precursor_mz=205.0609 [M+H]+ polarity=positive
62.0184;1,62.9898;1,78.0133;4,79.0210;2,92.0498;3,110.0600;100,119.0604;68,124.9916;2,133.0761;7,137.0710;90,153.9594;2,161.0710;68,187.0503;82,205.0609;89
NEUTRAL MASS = 204.0535
FORMULA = C10H8N2O3
RDBE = 8
SMILES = Cc1ccc2ncc(C(=O)O)c(=O)n2c1
INSTRUMENT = Orbitrap ID-X
COLLISION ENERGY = NCE 30
